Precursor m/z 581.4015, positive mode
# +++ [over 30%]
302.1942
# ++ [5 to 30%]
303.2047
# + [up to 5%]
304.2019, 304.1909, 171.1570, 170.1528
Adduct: [2M+Na]+
Formula: C14H25N5O
Fragments: 302.1942 C14H25N5NaO+, 170.1528 C10H20NO+
Smiles: CC(C)(C)C1CCN(Cc2nnnn2C2CC2)CC1O
Instrument: Bruker timsTOF Pro 2
Collision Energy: stepped 20/40/60 eV
Ccs: 240.2
